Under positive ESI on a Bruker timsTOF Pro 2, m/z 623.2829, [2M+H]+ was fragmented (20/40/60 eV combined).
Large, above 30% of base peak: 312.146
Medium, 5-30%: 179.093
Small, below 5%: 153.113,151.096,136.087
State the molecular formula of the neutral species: C16H17N5O2
SMILES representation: Cc1nnc2n1CC(NC(=O)Cc1noc3ccccc13)CC2
